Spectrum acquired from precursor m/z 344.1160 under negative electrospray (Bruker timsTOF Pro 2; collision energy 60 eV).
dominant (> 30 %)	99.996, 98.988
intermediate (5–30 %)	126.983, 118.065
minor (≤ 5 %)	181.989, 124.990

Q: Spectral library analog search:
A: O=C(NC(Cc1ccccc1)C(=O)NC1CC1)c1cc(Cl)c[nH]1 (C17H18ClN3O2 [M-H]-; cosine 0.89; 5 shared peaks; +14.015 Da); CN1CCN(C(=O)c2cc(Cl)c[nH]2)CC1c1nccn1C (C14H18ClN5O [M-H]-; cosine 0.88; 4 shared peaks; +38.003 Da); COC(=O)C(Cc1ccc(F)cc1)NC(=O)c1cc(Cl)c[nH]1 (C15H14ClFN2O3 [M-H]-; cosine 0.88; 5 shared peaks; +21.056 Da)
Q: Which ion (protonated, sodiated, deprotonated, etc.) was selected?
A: [M-H]-
Q: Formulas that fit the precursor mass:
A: C18H20ClN3O2 (-3.3 ppm), C16H21F2NO3S (+6.5 ppm), C14H13F2N9 (-8.5 ppm); 65 CHNOPSFCl formulas within 10 ppm
Q: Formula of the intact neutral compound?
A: C18H20ClN3O2
Q: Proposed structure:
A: O=C(NC(Cc1ccccc1)C(=O)N1CCCC1)c1cc(Cl)c[nH]1
